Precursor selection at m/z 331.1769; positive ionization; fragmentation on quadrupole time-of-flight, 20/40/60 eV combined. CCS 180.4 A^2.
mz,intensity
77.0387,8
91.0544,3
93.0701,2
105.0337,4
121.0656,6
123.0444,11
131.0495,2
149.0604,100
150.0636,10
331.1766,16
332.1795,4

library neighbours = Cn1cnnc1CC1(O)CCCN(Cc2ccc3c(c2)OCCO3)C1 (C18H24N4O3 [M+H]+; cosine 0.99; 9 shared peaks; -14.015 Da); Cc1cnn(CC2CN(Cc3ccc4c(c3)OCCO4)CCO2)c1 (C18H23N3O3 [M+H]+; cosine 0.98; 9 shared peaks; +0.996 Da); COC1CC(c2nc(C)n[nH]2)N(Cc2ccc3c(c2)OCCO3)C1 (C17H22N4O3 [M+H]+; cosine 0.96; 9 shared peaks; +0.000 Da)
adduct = [M+H]+
neutral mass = 330.1692
candidate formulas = C17H22N4O3 (+1.3 ppm), C10H19FN10O2 (+6.0 ppm), C17H25ClF2N2 (+6.6 ppm); 39 CHNOPSFCl formulas within 10 ppm
formula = C17H22N4O3
groups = methoxy, tertiary amine, benzene ring, pyrrolidine
smiles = COC1CN(Cc2ccc3c(c2)OCCO3)CC1c1cn(C)nn1
